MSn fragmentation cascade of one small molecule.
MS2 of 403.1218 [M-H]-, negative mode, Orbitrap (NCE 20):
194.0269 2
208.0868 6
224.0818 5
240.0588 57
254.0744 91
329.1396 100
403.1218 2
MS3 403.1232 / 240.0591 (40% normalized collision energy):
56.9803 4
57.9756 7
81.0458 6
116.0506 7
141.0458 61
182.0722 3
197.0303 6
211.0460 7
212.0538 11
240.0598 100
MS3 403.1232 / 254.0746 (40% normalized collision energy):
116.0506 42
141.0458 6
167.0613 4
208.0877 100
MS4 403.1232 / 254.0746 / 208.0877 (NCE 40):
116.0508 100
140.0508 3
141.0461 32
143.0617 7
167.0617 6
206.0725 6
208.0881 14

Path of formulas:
C22H19N4O2S-, minus C9H9NO2 gives C13H10N3S-
C22H19N4O2S-, minus C8H7NO2 gives C14H12N3S-, minus CH2S gives C13H10N3-
Question: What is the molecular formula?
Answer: C22H20N4O2S
Question: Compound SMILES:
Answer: c1cc(OC)ccc1NC(=O)CSc1cc(C)nc2c(-c3ccccc3)cnn12
